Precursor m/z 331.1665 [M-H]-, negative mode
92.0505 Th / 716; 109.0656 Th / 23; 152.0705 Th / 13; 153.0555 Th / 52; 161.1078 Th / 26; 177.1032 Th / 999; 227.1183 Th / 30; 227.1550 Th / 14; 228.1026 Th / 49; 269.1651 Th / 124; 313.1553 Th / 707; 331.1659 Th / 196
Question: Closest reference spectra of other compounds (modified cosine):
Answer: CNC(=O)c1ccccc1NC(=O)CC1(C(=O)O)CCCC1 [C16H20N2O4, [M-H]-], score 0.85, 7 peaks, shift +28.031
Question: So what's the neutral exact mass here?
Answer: 332.1736
Question: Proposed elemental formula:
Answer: C18H24N2O4
Question: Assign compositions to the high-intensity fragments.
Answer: 313.1553 C18H21N2O3-; 177.1032 C10H13N2O-; 92.0505 C6H6N-
Question: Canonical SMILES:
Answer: CCCNC(=O)c1ccccc1NC(=O)CC1(C(=O)O)CCCC1
Question: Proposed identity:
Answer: 1-({[2-(propylcarbamoyl)phenyl]carbamoyl}methyl)cyclopentane-1-carboxylic acid
Question: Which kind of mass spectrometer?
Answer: Bruker timsTOF Pro 2
Question: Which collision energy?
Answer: 20/40/60 eV combined
Question: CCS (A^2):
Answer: 180.2
